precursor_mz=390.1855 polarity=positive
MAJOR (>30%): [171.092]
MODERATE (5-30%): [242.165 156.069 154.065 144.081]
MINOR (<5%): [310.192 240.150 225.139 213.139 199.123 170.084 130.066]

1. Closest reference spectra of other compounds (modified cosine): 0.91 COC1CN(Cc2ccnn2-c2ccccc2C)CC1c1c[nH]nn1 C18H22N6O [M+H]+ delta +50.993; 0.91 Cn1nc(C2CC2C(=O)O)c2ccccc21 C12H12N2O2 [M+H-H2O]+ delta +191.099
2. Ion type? [M+H]+
3. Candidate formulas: C20H27N3O3S (+2.3 ppm), C16H27N3O8 (-4.1 ppm), C15H28ClN7OS (+4.5 ppm); 88 CHNOPSFCl formulas within 10 ppm
4. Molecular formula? C20H27N3O3S
5. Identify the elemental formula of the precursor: C20H28N3O3S+
6. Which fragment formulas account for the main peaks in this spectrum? 242.165 C15H20N3+, 171.092 C11H11N2+, 154.065 C11H8N+
7. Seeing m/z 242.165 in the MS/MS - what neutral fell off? C5H8O3S
8. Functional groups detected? amide, sulfone, benzene ring, pyrazole
9. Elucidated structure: c1nn(-c2ccccc2)c2c1CN(C(=O)C(C)CS(C)(=O)=O)CC(C)(C)C2
10. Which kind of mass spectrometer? Bruker timsTOF Pro 2
11. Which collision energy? 40 eV
12. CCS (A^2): 186.8
